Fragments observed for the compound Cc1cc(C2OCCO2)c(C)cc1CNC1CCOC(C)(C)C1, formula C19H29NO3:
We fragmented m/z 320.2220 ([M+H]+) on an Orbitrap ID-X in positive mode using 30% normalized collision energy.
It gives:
ion at 73.0281, 2; ion at 117.0696, 2; ion at 119.0852, 56; ion at 191.1066, 100; ion at 209.1400, 7
